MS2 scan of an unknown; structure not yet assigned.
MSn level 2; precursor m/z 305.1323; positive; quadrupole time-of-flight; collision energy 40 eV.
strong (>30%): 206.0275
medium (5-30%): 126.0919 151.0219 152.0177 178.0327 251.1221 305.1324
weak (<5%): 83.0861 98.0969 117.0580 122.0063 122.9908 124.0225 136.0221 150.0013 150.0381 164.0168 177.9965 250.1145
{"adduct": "[M+H]+", "formula": "C16H20N2O2S", "groups": "amide; lactam; thioether; benzene ring", "smiles": "c1cc(C(=O)N2CCCCCC2)cc2c1SCCC(=O)N2"}
